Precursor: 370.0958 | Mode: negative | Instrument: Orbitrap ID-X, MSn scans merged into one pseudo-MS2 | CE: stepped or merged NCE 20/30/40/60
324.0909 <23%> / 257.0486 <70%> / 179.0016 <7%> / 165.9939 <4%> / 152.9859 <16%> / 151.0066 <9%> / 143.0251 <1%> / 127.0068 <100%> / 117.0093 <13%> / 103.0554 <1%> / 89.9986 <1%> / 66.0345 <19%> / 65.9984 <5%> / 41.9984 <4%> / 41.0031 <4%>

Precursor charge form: [M+HCOO]-. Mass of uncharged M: 325.0982. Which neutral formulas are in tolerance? C10H20ClN5O3S (+0.2 ppm), C17H16N3O2P (-1.3 ppm), C18H16ClN3O (-1.8 ppm), C10H18Cl2FN7 (-2.7 ppm), C19H11N5O (+3.8 ppm); 26 CHNOPSFCl formulas within 5 ppm. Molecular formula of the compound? C18H16ClN3O. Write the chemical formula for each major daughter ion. 324.0909 C18H15ClN3O-, 257.0486 C14H10ClN2O-, 152.9859 C6H2ClN2O-, 127.0068 C5H4ClN2-, 66.0345 C4H4N-. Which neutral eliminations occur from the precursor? CH2O2 (formic acid from the adduct) to 324.0909. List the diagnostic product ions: 41.9984 = cyanate. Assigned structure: O=C(Nc1ccc(Cl)nc1)C(Cc1ccccc1)n1cccc1.
